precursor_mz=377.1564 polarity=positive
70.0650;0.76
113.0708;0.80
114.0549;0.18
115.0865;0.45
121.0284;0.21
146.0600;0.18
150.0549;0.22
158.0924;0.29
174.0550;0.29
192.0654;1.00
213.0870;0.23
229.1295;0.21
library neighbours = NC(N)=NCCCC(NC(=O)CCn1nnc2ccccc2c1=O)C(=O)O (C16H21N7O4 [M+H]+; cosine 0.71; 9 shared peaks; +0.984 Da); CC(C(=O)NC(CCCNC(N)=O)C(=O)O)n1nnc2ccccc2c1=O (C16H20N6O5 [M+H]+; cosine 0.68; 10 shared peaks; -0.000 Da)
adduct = [M+H]+
neutral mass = 376.1495
candidate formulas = C16H20N6O5 (-1.0 ppm), C17H21FN6OS (+2.6 ppm), C16H23ClF2N4O2 (+3.6 ppm); 55 CHNOPSFCl formulas within 5 ppm
formula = C16H20N6O5
precursor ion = C16H21N6O5+
fragments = 115.0865 C5H11N2O+, 113.0708 C5H9N2O+, 70.0650 C4H8N+
groups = carboxylic acid; amide; urea; benzene ring
smiles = NC(=O)NCCCC(NC(=O)CCn1nnc2ccccc2c1=O)C(=O)O
instrument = Orbitrap ID-X
collision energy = NCE 20
